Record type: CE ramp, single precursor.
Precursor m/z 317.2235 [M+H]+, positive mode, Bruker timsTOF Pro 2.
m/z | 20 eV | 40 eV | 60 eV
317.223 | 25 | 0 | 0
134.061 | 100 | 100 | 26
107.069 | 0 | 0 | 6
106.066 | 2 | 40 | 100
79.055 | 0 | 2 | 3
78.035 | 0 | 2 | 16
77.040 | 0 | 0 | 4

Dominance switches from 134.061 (C8H8NO+) to 106.066 (C7H8N+) across the collision energy range.
Main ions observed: 134.061 C8H8NO+, 106.066 C7H8N+, 78.035 C5H4N+
Empirical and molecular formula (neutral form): C19H28N2O2
Identify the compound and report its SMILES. CCOC1CC(NC(=O)CCc2ccccn2)C12CCCCC2
Chemical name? N-{3-ethoxyspiro[3.5]nonan-1-yl}-3-(pyridin-2-yl)propanamide
